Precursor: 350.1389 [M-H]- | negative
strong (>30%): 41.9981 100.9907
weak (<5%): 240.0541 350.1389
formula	C16H22ClN5O2
precursor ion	C16H21ClN5O2-
fragments	240.0541 C10H11ClN3O2-, 100.9907 C3H2ClN2-, 41.9981 CNO-
smiles	Cc1cc(CC(=O)NC2CC(Cn3cc(Cl)cn3)CC2O)n(C)n1
instrument	Orbitrap ID-X
collision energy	30% (normalized)
